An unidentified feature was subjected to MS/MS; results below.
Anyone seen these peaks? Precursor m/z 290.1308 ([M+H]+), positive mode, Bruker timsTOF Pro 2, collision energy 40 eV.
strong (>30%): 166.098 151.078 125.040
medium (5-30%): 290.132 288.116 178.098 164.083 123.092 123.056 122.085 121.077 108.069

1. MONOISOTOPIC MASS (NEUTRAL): 289.1227
2. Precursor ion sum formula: C15H17FN3O2+
3. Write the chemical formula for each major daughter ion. 125.040 C7H6FO+, 123.092 C7H11N2+, 123.056 C6H7N2O+, 121.077 C7H9N2+, 108.069 C6H8N2+
4. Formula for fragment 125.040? C7H6FO+
5. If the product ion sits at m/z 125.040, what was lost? C8H11N3O
6. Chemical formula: C15H16FN3O2
7. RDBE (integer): 9
8. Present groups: amide, phenol, aniline nitrogen, benzene ring, pyridine, aryl fluoride
9. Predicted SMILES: CN(C)c1cc(C(=O)NCc2ccc(O)c(F)c2)ccn1
